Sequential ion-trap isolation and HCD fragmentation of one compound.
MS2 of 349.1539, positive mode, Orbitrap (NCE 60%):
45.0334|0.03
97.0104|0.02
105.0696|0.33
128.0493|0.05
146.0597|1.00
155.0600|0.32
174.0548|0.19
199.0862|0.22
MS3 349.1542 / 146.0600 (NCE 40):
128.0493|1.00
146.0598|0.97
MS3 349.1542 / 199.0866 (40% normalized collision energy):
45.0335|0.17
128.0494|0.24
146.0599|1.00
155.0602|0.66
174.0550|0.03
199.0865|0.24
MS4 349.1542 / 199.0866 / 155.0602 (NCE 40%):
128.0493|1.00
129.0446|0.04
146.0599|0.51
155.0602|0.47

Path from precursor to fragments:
C21H21N2O3+, minus C12H13NO2 gives C9H8NO+
C21H21N2O3+, minus C9H10O2 gives C12H11N2O+, minus C2H4O gives C10H7N2+
ADDUCT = [M+H]+
FORMULA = C21H20N2O3
SMILES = Cc1ccc(CC(=O)OCCNC(=O)c2ccc3ccccc3n2)cc1
